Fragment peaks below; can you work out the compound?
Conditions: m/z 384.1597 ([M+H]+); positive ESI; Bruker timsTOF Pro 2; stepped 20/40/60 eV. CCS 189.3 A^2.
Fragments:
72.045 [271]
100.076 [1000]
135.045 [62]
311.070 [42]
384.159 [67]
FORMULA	C17H25N3O5S
SMILES	CCN(CC)C(=O)N1CCN(S(=O)(=O)c2cccc(C(=O)OC)c2)CC1
